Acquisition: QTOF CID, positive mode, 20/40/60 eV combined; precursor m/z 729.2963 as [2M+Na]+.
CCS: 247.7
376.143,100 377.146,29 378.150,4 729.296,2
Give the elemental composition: C20H20FN3O2
Major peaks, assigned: 376.143 C20H20FN3NaO2+
